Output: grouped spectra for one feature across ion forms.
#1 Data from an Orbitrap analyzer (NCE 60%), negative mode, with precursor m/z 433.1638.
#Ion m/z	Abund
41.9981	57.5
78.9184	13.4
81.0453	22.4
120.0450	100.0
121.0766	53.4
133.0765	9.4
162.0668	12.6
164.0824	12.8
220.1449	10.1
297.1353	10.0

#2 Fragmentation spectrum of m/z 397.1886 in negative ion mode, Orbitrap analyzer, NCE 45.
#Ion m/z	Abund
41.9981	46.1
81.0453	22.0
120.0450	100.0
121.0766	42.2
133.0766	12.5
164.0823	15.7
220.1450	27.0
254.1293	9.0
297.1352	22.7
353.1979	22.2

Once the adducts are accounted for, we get 398.1944 from 433.1638 as [M+Cl]-, 398.1959 from 397.1886 as [M-H]-.
Formula	C21H26N4O4
Fragments	from the [M-H]- precursor, 297.1352 C16H17N4O2-; 220.1450 C12H18N3O-; 121.0766 C7H9N2-; 120.0450 C7H6NO-; 41.9981 CNO-
Smiles	Cn1cc(C2C(CNC(=O)c3cccc(C(=O)O)c3)CC(=O)N2C(C)(C)C)cn1
